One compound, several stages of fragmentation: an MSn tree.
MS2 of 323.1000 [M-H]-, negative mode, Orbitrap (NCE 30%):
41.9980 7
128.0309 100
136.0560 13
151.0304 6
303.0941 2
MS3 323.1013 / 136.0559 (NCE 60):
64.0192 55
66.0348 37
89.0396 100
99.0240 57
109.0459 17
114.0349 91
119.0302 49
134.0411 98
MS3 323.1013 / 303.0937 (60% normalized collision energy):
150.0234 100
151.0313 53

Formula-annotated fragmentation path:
C16H14F3N2O2-, minus C8H7F2NO2 gives C8H7FN-
C16H14F3N2O2-, minus FH gives C16H13F2N2O2-
- Formula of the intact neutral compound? C16H15F3N2O2
- Proposed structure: COC(CNC(=O)Nc1c(F)cccc1F)c1cccc(F)c1
